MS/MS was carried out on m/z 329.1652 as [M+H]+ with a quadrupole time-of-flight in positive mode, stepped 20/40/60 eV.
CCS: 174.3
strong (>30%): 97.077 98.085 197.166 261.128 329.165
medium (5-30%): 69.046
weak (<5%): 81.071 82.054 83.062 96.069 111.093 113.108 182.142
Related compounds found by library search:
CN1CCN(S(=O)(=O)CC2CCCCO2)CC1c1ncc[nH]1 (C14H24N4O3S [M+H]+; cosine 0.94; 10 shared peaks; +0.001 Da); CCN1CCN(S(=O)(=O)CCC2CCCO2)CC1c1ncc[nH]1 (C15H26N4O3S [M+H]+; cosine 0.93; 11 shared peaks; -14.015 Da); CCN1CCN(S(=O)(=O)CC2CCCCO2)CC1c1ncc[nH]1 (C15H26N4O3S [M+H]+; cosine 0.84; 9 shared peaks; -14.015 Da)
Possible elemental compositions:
C14H24N4O3S (+3.1 ppm), C11H28N4O3S2 (-7.2 ppm), C11H20N8O4 (-8.6 ppm); 41 CHNOPSFCl formulas within 10 ppm
Give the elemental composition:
C14H24N4O3S
Assigned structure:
C1CCC(CCS(=O)(=O)N2CCN(C)C(c3ncc[nH]3)C2)O1
